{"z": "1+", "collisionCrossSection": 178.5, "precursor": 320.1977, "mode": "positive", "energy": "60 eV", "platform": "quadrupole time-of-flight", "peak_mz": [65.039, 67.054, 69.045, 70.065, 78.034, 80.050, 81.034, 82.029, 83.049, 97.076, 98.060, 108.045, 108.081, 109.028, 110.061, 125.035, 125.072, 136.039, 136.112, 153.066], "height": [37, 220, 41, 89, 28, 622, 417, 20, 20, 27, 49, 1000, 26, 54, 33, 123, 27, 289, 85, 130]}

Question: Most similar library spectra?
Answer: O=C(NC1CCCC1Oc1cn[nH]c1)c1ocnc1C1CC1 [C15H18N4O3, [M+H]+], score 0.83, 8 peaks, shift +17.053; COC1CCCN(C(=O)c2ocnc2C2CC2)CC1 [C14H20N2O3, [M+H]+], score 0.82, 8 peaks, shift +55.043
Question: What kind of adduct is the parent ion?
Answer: [M+H]+
Question: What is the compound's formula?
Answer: C17H25N3O3
Question: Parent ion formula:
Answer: C17H26N3O3+
Question: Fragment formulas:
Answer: 136.039 C7H6NO2+, 108.045 C6H6NO+, 81.034 C5H5O+, 80.050 C5H6N+, 67.054 C5H7+
Question: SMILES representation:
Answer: COC1CCN(C2CCCC2NC(=O)c2ocnc2C2CC2)C1
Question: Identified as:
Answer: 4-cyclopropyl-N-[(1R,2S)-2-(3-methoxypyrrolidin-1-yl)cyclopentyl]-1,3-oxazole-5-carboxamide
